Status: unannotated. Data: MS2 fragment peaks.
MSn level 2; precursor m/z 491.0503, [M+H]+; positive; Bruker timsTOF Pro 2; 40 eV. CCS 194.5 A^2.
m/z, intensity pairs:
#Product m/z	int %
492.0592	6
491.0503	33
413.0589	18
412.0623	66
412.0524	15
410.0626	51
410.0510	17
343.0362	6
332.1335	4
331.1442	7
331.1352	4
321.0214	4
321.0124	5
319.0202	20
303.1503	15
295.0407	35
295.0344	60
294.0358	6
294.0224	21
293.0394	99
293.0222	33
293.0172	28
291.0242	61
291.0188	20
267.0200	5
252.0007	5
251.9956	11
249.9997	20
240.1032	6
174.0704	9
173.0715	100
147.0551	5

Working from [M+H]+: M = 491.0503 - 1.0073 = 490.0430 Da.
The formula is C19H19BrN6O3S (+1.5 ppm, RDBE 13).
Assigned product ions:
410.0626 C19H17BrN5O+, loss of H3NO2S
331.1442 C19H17N5O+, loss of BrH3NO2S
319.0202 C13H12BrN4O+, loss of C6H8N2O2S
294.0358 C11H13BrN5+, loss of C8H7NO3S
293.0394 C12H14BrN4+, loss of C7H6N2O3S
291.0242 C12H12BrN4+, loss of C7H8N2O3S
173.0715 C10H9N2O+, loss of C9H11BrN4O2S
Formula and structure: C19H19BrN6O3S; NS(=O)(=O)c1ccc(NC(=O)N2CCn3c(Cc4cccc(Br)c4)nnc3C2)cc1
